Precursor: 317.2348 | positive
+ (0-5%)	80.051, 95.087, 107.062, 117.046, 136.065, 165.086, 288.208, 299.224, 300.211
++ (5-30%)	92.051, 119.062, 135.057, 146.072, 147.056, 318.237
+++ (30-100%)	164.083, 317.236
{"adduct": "[M+H]+", "neutral_mass": "316.2263", "candidate_formulas": "C15H29FN4O2 (+0.2 ppm), C17H33ClN2O (-2.0 ppm), C18H28N4O (+3.8 ppm), C18H36S2 (+5.3 ppm); 10 CHNOPSFCl formulas within 10 ppm", "formula": "C18H28N4O", "fragments": "164.083 C8H10N3O+, 146.072 C8H8N3+, 119.062 C7H7N2+", "smiles": "O=C(NCC(C1CCC1)C1CCC1)c1cn[nH]c1C1CCNC1", "instrument": "Bruker timsTOF Pro 2", "collision_energy": "stepped 20/40/60 eV", "ccs": "185.7"}
